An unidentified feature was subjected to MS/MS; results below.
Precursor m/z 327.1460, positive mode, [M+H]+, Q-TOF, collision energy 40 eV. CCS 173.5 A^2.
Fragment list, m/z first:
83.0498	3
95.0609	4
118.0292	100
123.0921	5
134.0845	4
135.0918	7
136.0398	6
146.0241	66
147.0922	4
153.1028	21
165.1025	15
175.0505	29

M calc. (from [M+H]+): 327.1460 - 1.0073 = 326.1387 Da
Candidates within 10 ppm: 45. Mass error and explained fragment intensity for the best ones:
C10H18N10OS +0.5 ppm, 100%
C14H19FN4O4 -0.9 ppm, 100%
C15H23N2O4P -2.5 ppm, 100%
C17H18N4O3 +2.6 ppm, 100%
C12H19ClN8O +5.2 ppm, 100%
Candidate C17H18N4O3 preferred (+2.6 ppm, RDBE 11); candidates such as C10H18N10OS achieve the same coverage only with more heteroatom kinds.
The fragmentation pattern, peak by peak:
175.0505 C9H7N2O2+, loss of C8H12N2O
165.1025 C9H13N2O+, loss of C8H6N2O2
153.1028 C8H13N2O+, loss of C9H6N2O2
146.0241 C8H4NO2+, loss of C9H15N3O
135.0918 C8H11N2+, loss of C9H8N2O3
123.0921 C7H11N2+, loss of C10H8N2O3
118.0292 C7H4NO+, loss of C10H15N3O2
Fragment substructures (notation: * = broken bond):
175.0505 *CNC(=O)c1nccc2occc12
165.1025 *CC1CCOC1c1ccnn1C
153.1028 *C1CCOC1c1ccnn1C
146.0241 *C(=O)c1nccc2occc12
Hit: N-{[(2R,3S)-2-(1-methyl-1H-pyrazol-5-yl)oxolan-3-yl]methyl}furo[3,2-c]pyridine-4-carboxamide, C17H18N4O3, c1coc2ccnc(C(=O)NCC3CCOC3c3ccnn3C)c12
